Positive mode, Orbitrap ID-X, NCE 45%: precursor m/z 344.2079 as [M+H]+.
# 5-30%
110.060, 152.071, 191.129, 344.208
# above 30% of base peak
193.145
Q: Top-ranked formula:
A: C18H25N5O2
Q: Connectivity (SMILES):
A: C1(c2nc(C3CC3)n[nH]2)CCN(C(=O)CCc2c(C)noc2C)CC1
Q: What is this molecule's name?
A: 1-[4-(5-CYCLOPROPYL-4H-1,2,4-TRIAZOL-3-YL)PIPERIDIN-1-YL]-3-(3,5-DIMETHYL-1,2-OXAZOL-4-YL)PROPAN-1-ONE
